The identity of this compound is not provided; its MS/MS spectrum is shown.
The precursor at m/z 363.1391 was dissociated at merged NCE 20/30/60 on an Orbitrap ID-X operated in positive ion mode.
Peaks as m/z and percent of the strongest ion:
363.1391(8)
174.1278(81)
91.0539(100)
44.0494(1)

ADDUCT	[M+H]+
FORMULA	C20H24Cl2N2
SMILES	Clc1ccc(CCNC2CCN(Cc3ccccc3)CC2)c(Cl)c1
NAME	NAE-IN-M22
